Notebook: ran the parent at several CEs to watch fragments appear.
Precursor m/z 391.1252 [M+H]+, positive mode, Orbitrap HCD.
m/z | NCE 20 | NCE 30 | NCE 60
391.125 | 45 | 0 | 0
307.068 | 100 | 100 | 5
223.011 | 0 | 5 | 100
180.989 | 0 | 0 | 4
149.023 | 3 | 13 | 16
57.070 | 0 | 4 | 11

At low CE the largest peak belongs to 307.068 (C13H15N4OS2+); by high CE, 223.011 (C8H7N4S2+) is largest.
Assign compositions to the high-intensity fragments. 307.068 C13H15N4OS2+, 223.011 C8H7N4S2+, 57.070 C4H9+. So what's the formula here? C18H22N4O2S2. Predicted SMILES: CC(C)CC(=O)Nc1nc2cc3sc(NC(=O)CC(C)C)nc3cc2s1.
